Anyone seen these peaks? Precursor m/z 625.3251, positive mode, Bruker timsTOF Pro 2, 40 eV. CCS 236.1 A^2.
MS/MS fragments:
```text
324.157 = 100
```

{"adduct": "[2M+Na]+", "neutral_mass": "301.1678", "formula": "C18H23NO3"}
